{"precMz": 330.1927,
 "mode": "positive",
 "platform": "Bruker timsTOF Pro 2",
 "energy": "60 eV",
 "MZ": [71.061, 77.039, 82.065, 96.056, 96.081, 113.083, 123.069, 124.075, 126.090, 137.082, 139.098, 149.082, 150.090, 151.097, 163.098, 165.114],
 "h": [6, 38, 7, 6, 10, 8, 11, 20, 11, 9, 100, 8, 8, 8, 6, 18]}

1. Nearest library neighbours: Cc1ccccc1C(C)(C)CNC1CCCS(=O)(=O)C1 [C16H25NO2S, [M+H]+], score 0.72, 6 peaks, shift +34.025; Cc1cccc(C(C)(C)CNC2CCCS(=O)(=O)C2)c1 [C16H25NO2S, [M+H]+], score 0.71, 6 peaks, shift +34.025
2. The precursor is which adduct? [M+H]+
3. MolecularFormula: C17H23N5O2
4. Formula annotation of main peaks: 139.098 C6H11N4+; 124.075 C7H10NO+; 77.039 C6H5+
5. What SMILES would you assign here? CN(C)c1n[nH]c(C2CCN(C(=O)COc3ccccc3)CC2)n1
